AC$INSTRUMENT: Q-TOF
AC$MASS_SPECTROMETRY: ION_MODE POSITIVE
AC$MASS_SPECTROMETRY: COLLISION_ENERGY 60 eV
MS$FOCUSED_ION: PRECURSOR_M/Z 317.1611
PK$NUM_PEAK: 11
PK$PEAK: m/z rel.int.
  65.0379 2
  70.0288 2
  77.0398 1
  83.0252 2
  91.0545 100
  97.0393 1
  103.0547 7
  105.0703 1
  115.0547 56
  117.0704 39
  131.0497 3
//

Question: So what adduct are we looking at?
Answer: [M+H]+
Question: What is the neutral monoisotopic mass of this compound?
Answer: 316.1535
Question: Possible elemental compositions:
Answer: C16H20N4O3 (+0.9 ppm), C13H24ClF3N2O (+2.8 ppm), C9H17FN10O2 (+5.8 ppm); 37 CHNOPSFCl formulas within 10 ppm
Question: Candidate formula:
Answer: C16H20N4O3
Question: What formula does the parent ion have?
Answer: C16H21N4O3+
Question: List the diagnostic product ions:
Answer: 91.0545 = benzyl/tropylium
Question: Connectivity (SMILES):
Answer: Cc1noc(CNC(=O)N2CCOC(Cc3ccccc3)C2)n1
